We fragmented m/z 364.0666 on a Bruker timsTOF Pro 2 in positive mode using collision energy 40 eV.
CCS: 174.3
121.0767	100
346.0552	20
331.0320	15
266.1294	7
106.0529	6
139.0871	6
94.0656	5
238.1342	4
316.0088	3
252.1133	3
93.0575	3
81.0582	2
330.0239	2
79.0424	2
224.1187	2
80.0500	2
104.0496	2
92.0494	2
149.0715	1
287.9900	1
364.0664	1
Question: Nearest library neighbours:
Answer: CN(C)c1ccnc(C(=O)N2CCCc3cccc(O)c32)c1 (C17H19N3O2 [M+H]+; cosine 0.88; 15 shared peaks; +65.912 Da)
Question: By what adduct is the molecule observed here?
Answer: [M+H]+
Question: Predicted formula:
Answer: C16H18BrN3O2
Question: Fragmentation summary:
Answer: 346.0552 C16H17BrN3O+; 331.0320 C15H14BrN3O+; 316.0088 C14H11BrN3O+; 266.1294 C16H16N3O+; 238.1342 C15H16N3+; 121.0767 C7H9N2+; 106.0529 C6H6N2+
Question: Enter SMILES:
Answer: COc1cc(Br)cc(C)c1NC(=O)c1cc(N(C)C)ccn1
